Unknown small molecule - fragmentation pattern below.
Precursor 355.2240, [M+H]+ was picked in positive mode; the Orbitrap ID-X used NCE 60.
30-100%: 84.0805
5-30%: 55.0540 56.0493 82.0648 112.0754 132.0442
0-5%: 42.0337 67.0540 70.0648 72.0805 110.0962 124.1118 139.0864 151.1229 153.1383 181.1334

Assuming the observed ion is [M+H]+, M is 355.2240 - 1.0073 = 354.2167 Da.
The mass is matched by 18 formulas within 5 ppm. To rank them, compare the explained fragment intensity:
C19H26N6O -0.2 ppm, 100%
C16H27FN6O2 -3.5 ppm, 100%
C17H31N4O2P -4.9 ppm, 100%
Parsimony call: C19H26N6O (-0.2 ppm, RDBE 10) beats C16H27FN6O2, which covers the fragments equally but needs more heteroatom kinds.
Can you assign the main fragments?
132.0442 C8H6NO+, loss of C11H21N5
124.1118 C8H14N+, loss of C11H13N5O
112.0754 C6H10NO+, loss of C13H17N5
84.0805 C5H10N+, loss of C14H17N5O; tetrahydropyridinium (piperidine type)
82.0648 C5H8N+, loss of C14H19N5O
56.0493 C3H6N+, loss of C16H21N5O
55.0540 C4H7+, loss of C15H20N6O
Substructure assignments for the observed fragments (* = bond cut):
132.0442 *Cc1cccc(NC(*)=O)c1
112.0754 *C(=O)N1CCCC(*)C1
55.0540 *CCCC*
Taken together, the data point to C(=O)(Nc1cccc(Cn2cncn2)c1)N1CCCC(N2CCCC2)C1 (C19H26N6O).
Because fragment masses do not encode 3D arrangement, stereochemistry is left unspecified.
